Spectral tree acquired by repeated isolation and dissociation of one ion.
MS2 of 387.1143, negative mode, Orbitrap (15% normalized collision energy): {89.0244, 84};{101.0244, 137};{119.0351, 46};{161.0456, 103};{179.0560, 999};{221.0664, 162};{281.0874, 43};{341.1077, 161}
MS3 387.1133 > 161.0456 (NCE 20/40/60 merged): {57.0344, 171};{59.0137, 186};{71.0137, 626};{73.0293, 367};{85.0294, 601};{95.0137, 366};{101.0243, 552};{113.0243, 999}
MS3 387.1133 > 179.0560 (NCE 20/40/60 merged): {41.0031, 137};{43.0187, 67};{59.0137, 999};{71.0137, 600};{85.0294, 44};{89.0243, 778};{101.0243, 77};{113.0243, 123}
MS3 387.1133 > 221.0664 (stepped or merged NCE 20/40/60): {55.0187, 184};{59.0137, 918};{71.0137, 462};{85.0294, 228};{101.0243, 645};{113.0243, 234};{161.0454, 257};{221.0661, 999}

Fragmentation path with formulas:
C13H23O13- -(C7H14O8)-> C6H9O5-
C13H23O13- -(C7H12O7)-> C6H11O6-
C13H23O13- -(C5H10O6)-> C8H13O7-
So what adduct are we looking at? [M+HCOO]-
What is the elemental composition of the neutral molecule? C12H22O11
Can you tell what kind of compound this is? Fatty acyl glycosides
Q: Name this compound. Melibiose, pure
Structure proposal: O=CC(O)C(O)C(O)C(O)COC1OC(CO)C(O)C(O)C1O
